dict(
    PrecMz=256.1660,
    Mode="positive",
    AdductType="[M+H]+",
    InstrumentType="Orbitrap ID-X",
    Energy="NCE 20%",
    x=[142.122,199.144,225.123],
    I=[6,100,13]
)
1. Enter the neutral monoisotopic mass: 255.1583
2. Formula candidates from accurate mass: C12H21N3O3 (+1.7 ppm), C10H23F2N3S (+2.5 ppm), C9H22FN3O4 (-2.8 ppm)
3. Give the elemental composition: C12H21N3O3
4. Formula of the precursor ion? C12H22N3O3+
5. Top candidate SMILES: CNC(=O)NCC(=O)N1CCC2(CCOCC2)C1
